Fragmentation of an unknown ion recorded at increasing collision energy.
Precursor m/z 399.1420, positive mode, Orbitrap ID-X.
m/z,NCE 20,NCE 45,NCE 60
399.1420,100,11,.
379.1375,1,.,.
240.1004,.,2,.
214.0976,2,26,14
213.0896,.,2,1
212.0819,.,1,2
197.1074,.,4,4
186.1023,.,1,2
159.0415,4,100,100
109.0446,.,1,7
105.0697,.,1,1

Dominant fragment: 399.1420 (C21H18F3N4O+) at low energy, 159.0415 (C8H6F3+) at high energy.
Ion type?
[M+H]+
Proposed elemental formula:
C21H17F3N4O
Give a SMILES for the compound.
Cc1ccc(-n2ncc3c(=O)n(Cc4cccc(C(F)(F)F)c4)cnc32)c(C)c1
